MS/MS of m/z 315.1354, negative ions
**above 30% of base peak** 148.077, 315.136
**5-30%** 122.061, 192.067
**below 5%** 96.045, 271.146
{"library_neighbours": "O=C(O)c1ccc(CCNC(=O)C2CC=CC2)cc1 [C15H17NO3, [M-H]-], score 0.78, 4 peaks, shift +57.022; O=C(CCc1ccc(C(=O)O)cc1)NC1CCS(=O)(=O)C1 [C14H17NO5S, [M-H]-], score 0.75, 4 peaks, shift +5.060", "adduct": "[M-H]-", "formula": "C17H20N2O4", "fragments": "192.067 C10H10NO3-; 148.077 C9H10NO-; 122.061 C7H8NO-", "smiles": "Cc1noc(C)c1C(C)NC(=O)CCc1ccc(C(=O)O)cc1", "instrument": "Bruker timsTOF Pro 2", "collision_energy": "20 eV", "ccs": "178.5"}
